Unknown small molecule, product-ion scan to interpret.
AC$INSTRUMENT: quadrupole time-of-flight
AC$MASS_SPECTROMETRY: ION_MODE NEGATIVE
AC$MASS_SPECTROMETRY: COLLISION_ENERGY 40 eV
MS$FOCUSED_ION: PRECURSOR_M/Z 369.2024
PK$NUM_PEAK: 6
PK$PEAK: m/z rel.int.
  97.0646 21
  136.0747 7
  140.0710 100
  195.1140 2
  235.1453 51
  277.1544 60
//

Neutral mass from [M+HCOO]-: 369.2024 - 44.9982 = 324.2042 Da.
22 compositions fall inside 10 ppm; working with C17H28N2O4 (-2.2 ppm; RDBE 5).
Taking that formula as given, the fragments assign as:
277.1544 C15H21N2O3-, loss of C3H8O3
235.1453 C13H19N2O2-, loss of C5H10O4
140.0710 C7H10NO2-, loss of C11H19NO4
97.0646 C6H9O-, loss of C12H20N2O5
Fragment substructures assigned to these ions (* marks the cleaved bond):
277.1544 *C(=O)CC(C)(C)CC(=O)NC1CCC(=O)NC1C1CC1
235.1453 *C(C)(C)CC(=O)NC1CCC(=O)NC1C1CC1
140.0710 *NC(=O)CC(C)(C)CC(*)=O
Here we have ethyl 4-[(2-cyclopropyl-6-oxopiperidin-3-yl)carbamoyl]-3,3-dimethylbutanoate, C17H28N2O4, whose SMILES is CCOC(=O)CC(C)(C)CC(=O)NC1CCC(=O)NC1C1CC1.
